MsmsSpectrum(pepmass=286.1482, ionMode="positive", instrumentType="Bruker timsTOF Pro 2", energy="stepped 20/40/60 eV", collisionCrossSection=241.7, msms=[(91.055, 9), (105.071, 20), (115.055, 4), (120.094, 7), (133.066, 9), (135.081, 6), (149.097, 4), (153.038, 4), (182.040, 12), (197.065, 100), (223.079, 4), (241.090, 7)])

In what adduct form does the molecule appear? [M+H]+
Exact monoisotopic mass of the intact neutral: 285.1399
Which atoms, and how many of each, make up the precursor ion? C14H24NO3S+
Dominant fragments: 197.065 C10H13O2S+; 182.040 C9H10O2S+; 105.071 C8H9+
Which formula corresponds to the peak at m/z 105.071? C8H9+
Assign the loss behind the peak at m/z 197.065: C4H11NO
Fingerprint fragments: 91.055 = benzyl/tropylium
Which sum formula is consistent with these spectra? C14H23NO3S
Calculate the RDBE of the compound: 4
Structural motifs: sulfonamide, benzene ring
Annotated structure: CCNS(=O)(=O)c1cc(C(C)C)c(C)cc1OCC
